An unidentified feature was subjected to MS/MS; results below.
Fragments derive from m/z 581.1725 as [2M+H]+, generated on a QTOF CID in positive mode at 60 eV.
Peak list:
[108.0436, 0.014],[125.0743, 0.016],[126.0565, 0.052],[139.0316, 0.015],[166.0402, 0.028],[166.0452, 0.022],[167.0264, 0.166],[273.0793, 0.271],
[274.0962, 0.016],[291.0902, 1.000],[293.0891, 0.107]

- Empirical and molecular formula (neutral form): C15H15ClN2O2
- In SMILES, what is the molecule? O=c1[nH]cc(NC(=O)c2cc(C)c(C)cc2Cl)cc1C
